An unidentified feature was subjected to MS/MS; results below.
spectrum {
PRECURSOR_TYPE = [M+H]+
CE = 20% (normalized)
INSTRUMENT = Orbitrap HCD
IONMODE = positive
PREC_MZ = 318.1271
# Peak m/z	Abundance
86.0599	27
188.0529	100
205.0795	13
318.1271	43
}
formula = C16H19N3O2S
smiles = Cc1ncsc1-c1ccc(CNC(=O)C2CC(O)CN2)cc1
